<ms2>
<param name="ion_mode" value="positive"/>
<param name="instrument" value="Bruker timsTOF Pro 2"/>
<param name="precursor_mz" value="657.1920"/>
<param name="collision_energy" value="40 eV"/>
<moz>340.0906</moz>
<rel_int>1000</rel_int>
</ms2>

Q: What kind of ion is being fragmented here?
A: [2M+Na]+
Q: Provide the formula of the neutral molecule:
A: C15H15N3O5
